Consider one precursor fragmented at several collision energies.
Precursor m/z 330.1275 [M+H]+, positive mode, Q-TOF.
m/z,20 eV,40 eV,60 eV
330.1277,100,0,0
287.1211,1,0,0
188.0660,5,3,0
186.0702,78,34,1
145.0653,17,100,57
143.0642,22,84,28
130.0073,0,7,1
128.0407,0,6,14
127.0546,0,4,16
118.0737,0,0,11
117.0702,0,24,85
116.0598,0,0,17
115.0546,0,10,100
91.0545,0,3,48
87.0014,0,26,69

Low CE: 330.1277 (C17H20N3O2S+) most intense. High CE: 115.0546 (C9H7+) most intense.
formula: C17H19N3O2S
smiles: CC(NC(=O)c1snnc1C(C)(C)C)c1cc2ccccc2o1
